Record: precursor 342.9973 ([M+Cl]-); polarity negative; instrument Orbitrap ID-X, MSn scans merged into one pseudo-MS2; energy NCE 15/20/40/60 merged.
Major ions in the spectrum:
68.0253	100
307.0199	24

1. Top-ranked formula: C12H13BrN4O
2. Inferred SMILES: CC(Cn1cncn1)C(=O)Nc1ccc(Br)cc1
